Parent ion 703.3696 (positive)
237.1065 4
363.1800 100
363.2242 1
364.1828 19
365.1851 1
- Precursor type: [2M+Na]+
- Monoisotopic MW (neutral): 340.1899
- Empirical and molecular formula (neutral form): C19H24N4O2
- Instrument: Bruker timsTOF Pro 2
- CE: 60 eV
- Collision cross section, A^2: 270.2
